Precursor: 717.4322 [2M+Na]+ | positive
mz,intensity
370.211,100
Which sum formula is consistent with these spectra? C19H29N3O3
Label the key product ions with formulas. 370.211 C19H29N3NaO3+
Which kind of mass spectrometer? Bruker timsTOF Pro 2
Energy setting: 40 eV
CCS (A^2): 273.2
